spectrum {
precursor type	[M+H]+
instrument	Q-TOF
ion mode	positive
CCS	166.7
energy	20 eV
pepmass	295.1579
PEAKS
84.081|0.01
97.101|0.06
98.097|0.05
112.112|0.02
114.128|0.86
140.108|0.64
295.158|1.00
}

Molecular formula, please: C16H23ClN2O. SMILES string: c1c(Cl)cccc1CCNC(=O)N1CCC(C)C(C)C1. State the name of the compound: N-[2-(3-chlorophenyl)ethyl]-3,4-dimethylpiperidine-1-carboxamide.
